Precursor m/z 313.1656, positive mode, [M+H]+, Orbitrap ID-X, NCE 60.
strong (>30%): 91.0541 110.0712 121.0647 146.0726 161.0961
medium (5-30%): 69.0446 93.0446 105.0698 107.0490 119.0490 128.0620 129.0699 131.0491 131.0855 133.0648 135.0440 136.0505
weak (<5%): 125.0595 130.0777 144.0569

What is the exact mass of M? 312.1586. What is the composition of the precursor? C17H21N4O2+. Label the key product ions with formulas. 161.0961 C11H13O+; 110.0712 C5H8N3+; 91.0541 C7H7+. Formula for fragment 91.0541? C7H7+. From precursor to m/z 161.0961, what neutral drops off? C6H8N4O. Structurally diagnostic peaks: 91.0541 = benzyl/tropylium. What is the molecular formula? C17H20N4O2. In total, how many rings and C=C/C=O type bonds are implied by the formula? 10. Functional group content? methoxy; urea; benzene ring; pyrrolidine; pyrimidine. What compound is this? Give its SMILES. O(C)c1ccc(C2CCCN2C(=O)Nc2ccnc(C)n2)cc1.
